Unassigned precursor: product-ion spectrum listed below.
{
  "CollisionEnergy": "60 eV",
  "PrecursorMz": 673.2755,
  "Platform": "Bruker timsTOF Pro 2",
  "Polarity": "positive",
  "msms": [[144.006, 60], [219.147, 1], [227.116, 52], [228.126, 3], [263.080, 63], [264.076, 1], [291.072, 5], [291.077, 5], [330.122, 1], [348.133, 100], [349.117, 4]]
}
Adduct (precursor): [2M+Na]+
Precursor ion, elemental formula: C36H38N6NaO6+
Interpreted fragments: 348.133 C18H19N3NaO3+, 263.080 C14H12N2NaO2+, 227.116 C12H16N2NaO+, 144.006 C6H3NNaO2+
Based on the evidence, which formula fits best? C18H19N3O3
How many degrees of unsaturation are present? 11
Record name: N-cyclopropyl-2-[(2-hydroxypyridin-3-yl)formamido]-3-phenylpropanamide
Candidate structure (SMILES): O=C(NC(Cc1ccccc1)C(=O)NC1CC1)c1cccnc1O
